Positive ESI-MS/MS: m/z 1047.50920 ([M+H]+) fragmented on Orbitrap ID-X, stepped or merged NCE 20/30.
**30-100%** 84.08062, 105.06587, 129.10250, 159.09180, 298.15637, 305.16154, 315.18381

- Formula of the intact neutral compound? C58H66N10O9
- What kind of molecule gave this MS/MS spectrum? Carboxylic acids and derivatives / Amino acids, peptides, and analogues
- Title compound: Pasireotide
- Which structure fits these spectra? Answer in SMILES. NCCCCC1NC(=O)C(Cc2c[nH]c3ccccc23)NC(=O)C(c2ccccc2)NC(=O)C2CC(OC(=O)NCCN)CN2C(=O)C(Cc2ccccc2)NC(=O)C(Cc2ccc(OCc3ccccc3)cc2)NC1=O
